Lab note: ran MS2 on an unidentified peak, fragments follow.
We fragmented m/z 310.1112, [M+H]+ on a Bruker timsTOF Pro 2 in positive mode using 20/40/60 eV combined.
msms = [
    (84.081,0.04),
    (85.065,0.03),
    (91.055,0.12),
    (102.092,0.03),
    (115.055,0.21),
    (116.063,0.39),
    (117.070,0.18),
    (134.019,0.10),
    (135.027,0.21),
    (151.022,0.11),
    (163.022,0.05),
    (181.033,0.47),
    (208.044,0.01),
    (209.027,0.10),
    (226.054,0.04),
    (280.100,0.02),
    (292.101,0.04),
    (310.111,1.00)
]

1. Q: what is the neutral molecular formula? C15H19NO4S
2. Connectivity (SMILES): CC1OCCC1NC(=O)C1CCS(=O)(=O)c2ccccc21
